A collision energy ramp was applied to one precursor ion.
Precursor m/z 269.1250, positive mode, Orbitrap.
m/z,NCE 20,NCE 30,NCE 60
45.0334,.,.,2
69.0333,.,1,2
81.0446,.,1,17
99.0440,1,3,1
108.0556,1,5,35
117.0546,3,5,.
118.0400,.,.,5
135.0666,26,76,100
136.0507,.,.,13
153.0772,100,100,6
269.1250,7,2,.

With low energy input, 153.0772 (C6H9N4O+) is the prominent product ion; with high energy input, 135.0666 (C6H7N4+) is.
- Selected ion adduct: [M+H]+
- Major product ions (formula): 153.0772 C6H9N4O+; 136.0507 C6H6N3O+; 135.0666 C6H7N4+; 108.0556 C5H6N3+; 81.0446 C4H5N2+
- Chemical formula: C11H16N4O4
- Elucidated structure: OCC1OC(n2cnc3c2NC=NCC3O)CC1O
- Proper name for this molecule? pentostatin
- Natural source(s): Streptomyces antibioticus, Aspergillus nidulans
